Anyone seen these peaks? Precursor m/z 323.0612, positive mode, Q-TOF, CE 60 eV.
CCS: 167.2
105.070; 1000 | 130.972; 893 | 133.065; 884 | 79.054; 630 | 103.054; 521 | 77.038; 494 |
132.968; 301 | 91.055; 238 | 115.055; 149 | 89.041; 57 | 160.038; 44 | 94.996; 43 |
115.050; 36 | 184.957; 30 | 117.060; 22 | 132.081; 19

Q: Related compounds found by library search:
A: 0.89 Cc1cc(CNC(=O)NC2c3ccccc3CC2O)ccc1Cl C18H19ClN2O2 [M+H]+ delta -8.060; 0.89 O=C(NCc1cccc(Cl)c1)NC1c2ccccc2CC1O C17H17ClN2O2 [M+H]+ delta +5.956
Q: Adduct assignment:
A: [M+H]+
Q: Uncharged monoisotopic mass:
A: 322.0543
Q: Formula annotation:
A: C15H15ClN2O2S
Q: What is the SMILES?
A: O=C(NCc1ccc(Cl)s1)NC1c2ccccc2CC1O
